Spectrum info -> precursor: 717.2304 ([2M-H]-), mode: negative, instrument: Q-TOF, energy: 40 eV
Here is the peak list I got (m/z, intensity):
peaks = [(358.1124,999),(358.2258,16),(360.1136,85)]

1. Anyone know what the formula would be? C19H21NO4S
2. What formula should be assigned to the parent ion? C38H41N2O8S2-
3. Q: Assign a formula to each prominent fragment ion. 358.1124 C19H20NO4S-
